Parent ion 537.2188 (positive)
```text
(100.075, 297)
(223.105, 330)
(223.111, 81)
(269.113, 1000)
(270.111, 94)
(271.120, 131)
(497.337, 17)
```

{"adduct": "[2M+H]+", "formula": "C12H16N2O5", "fragments": "269.113 C12H17N2O5+, 100.075 C5H10NO+", "diagnostic_ions": "100.075 = methylene-morpholinium", "smiles": "c1(C(=O)N2CCOC(C)(C(=O)O)C2)c(C)noc1C", "name": "4-(3,5-dimethyl-1,2-oxazole-4-carbonyl)-2-methylmorpholine-2-carboxylic acid", "instrument": "Bruker timsTOF Pro 2", "collision_energy": "20/40/60 eV combined", "ccs": "211.2"}
